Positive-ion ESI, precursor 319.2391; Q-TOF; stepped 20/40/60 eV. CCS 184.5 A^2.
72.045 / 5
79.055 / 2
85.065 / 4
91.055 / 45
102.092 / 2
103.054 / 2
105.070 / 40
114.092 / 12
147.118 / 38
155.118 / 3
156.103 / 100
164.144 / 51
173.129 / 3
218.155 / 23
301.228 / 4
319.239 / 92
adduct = [M+H]+
formula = C19H30N2O2
groups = amide, benzene ring
smiles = CC(NC(=O)CCNC(=O)C(C)(C)C)C(C)(C)c1ccccc1
name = 2,2-dimethyl-N-{2-[(3-methyl-3-phenylbutan-2-yl)carbamoyl]ethyl}propanamide
